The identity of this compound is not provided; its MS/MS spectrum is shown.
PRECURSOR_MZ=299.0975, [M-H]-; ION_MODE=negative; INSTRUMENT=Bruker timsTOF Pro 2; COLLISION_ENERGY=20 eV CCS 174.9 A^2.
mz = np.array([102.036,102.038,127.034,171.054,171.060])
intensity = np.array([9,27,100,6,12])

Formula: C15H16N4OS
Annotation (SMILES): s1cc(CNC(=O)NC(C)c2ccc(C#N)cc2)nc1C
What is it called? 1-[1-(4-cyanophenyl)ethyl]-3-[(2-methyl-1,3-thiazol-4-yl)methyl]urea
